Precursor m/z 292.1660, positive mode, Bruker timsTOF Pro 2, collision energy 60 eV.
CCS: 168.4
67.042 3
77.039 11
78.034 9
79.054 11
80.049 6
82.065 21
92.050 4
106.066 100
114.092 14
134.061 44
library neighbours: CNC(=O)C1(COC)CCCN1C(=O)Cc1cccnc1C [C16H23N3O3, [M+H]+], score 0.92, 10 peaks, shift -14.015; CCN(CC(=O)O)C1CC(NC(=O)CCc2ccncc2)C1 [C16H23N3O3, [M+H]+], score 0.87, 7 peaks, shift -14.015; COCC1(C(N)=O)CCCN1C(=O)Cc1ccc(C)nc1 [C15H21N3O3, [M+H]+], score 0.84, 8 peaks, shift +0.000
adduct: [M+H]+
neutral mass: 291.1583
formula: C15H21N3O3
smiles: C1CCN(C(=O)Cc2cccnc2C)C1(COC)C(N)=O
